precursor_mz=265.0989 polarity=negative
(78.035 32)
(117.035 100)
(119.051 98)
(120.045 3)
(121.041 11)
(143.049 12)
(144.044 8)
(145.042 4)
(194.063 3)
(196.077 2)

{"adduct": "[M-H]-", "formula": "C16H14N2O2", "smiles": "CC(NC(=O)c1ccncc1)c1cc2ccccc2o1", "instrument": "Bruker timsTOF Pro 2", "collision_energy": "40 eV", "ccs": "166.5"}
